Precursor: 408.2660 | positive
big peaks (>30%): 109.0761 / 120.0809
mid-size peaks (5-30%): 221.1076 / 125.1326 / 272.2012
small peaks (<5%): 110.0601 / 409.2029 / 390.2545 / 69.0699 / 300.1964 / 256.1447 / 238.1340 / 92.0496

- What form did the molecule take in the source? [M+H]+
- Molecule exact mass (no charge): 407.2573
- Which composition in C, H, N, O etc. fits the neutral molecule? C25H33N3O2
- Ion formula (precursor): C25H34N3O2+
- Diagnostic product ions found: 120.0809 = phenylalanine immonium
- Structure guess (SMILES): CC(C)C1CCC(C(=O)NC(Cc2ccccc2)C(=O)NCc2ccccn2)CC1
- MS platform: Orbitrap ID-X
- Collision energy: 30% (normalized)
